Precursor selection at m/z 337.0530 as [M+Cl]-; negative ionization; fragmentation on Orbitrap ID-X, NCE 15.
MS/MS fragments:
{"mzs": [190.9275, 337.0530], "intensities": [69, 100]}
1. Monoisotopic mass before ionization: 302.0837
2. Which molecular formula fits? C14H14N4O2S
